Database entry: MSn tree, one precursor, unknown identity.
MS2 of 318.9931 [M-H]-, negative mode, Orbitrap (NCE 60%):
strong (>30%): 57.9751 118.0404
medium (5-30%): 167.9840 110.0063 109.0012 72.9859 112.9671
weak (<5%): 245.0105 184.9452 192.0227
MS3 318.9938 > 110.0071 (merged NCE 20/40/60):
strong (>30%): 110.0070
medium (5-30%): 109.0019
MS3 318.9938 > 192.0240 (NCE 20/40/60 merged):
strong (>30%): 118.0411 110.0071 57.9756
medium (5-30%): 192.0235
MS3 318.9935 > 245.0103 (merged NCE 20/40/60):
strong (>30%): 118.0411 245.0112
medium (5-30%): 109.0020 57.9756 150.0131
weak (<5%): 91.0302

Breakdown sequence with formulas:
C10H6F3N4OS2- -(C5H2F3N3OS)-> C5H4NS-
Top-ranked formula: C10H7F3N4OS2. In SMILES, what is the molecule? O=C(CSc1ccccn1)Nc1nnc(C(F)(F)F)s1. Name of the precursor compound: 2-(2-pyridinylsulfanyl)-N-[5-(trifluoromethyl)-1,3,4-thiadiazol-2-yl]acetamide.
